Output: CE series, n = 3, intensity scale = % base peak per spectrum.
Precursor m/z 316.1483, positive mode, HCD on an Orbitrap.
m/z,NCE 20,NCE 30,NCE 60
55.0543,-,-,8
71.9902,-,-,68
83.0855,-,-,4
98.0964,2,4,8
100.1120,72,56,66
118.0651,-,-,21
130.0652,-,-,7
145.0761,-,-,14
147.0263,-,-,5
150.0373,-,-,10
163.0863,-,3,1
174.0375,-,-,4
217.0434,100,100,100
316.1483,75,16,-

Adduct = [M+H]+
Fragments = 217.0434 C11H9N2OS+, 100.1120 C6H14N+
Formula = C17H21N3OS
Smiles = Cc1ccc(-c2nsc(C(=O)N3CCCC(C)C3)c2N)cc1
